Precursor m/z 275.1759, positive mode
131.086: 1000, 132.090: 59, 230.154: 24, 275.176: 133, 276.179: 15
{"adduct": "[M+H]+", "candidate_formulas": "C16H22N2O2 (+1.8 ppm), C13H23FN2O3 (-2.4 ppm), C14H27O3P (-4.2 ppm), C11H22F4N2O (+6.6 ppm); 8 CHNOPSFCl formulas within 10 ppm", "formula": "C16H22N2O2", "groups": "amide, tertiary amine, benzene ring, morpholine", "smiles": "C1CCc2ccc(CN3CCOC(C)C3C(N)=O)cc21", "name": "(2R,3S)-4-[(2,3-dihydro-1H-inden-5-yl)methyl]-2-methylmorpholine-3-carboxamide", "instrument": "Bruker timsTOF Pro 2", "collision_energy": "20 eV", "ccs": "166.5"}
